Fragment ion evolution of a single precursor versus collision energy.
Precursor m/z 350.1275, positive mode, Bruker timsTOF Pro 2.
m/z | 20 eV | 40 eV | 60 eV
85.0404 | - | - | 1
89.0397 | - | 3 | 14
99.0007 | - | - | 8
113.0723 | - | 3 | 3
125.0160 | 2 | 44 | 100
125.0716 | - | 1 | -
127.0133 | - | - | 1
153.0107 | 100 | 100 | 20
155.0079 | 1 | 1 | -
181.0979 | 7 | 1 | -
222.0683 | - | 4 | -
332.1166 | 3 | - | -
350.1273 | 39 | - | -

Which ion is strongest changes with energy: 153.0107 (C8H6ClO+) at the low end, 125.0160 (C7H6Cl+) at the high end.
Adduct: [M+H]+
Formula: C17H20ClN3O3
Smiles: CCn1cc(OC2COCC2NC(=O)c2cccc(Cl)c2C)cn1
Name: 3-chloro-N-[(3S,4S)-4-[(1-ethyl-1H-pyrazol-4-yl)oxy]oxolan-3-yl]-2-methylbenzamide
